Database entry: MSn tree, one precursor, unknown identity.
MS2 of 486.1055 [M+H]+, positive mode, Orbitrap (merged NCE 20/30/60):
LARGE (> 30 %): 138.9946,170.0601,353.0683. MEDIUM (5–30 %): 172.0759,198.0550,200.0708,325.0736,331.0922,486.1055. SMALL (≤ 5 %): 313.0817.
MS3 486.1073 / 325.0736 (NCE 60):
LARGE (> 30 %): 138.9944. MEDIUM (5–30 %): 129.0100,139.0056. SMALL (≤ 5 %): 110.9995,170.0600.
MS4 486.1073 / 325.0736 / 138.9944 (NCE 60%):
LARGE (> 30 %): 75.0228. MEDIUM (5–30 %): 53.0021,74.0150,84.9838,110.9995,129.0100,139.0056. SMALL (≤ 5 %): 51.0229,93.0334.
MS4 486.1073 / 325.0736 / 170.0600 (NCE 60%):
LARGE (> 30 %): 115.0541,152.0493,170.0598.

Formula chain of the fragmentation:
C23H21ClN3O7+, minus C5H7NO5 gives C18H14ClN2O2+, minus C11H10N2O gives C7H4ClO+
C23H21ClN3O7+, minus C5H7NO5 gives C18H14ClN2O2+, minus C7H6ClNO gives C11H8NO+
{"formula": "C23H20ClN3O7", "smiles": "C(=O)(NC(CC(=O)O)C(=O)O)C(Cc1cc(=O)[nH]c2ccccc12)NC(=O)c1ccc(Cl)cc1"}
